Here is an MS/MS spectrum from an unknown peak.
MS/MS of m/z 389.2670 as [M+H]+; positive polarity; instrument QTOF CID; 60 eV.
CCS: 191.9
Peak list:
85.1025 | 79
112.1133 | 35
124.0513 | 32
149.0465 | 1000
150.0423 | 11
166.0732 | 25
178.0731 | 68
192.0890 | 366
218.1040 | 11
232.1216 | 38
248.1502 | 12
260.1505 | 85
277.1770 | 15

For [M+H]+ the neutral molecule weighs 389.2670 - 1.0073 = 388.2597.
Mass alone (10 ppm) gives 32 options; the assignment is C20H32N6O2, error +2.7 ppm, RDBE 8.
Fragment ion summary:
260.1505 C13H18N5O+, loss of C7H15NO
192.0890 C8H10N5O+, loss of C12H23NO
178.0731 C7H8N5O+, loss of C13H25NO
149.0465 C6H5N4O+, loss of C14H28N2O
112.1133 C7H14N+, loss of C13H19N5O2
85.1025 C6H13+, loss of C14H20N6O2
Fragment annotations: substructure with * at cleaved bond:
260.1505 *C(C)C1CCCN(c2nc3c(cnn3C)c(=O)[nH]2)C1
149.0465 *c1nc2c(cnn2C)c(=O)[nH]1
112.1133 *C(C)C1CCCN(*)C1
85.1025 *C(C)(C)C(C)C
Compound: CC(NC(=O)C(C)(C)C(C)C)C1CCCN(c2nc3c(cnn3C)c(=O)[nH]2)C1; Formula: C20H32N6O2
